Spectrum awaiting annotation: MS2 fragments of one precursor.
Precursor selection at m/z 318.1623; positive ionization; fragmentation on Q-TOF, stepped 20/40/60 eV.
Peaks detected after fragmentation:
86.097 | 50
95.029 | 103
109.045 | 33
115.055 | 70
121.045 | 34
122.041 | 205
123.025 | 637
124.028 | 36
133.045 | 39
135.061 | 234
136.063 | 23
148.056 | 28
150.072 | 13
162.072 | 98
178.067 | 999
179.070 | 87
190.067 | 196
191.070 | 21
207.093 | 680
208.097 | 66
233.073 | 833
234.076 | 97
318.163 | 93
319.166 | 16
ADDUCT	[M+H]+
NEUTRAL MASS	317.1540
PRECURSOR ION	C17H21FN3O2+
FRAGMENTS	233.073 C12H10FN2O2+, 207.093 C11H12FN2O+, 190.067 C11H9FNO+, 178.067 C10H9FNO+, 162.072 C10H9FN+, 109.045 C7H6F+, 95.029 C6H4F+, 86.097 C5H12N+
FORMULA	C17H20FN3O2
SMILES	O=C(NCCc1coc(-c2ccc(F)cc2)n1)NC1CCCC1
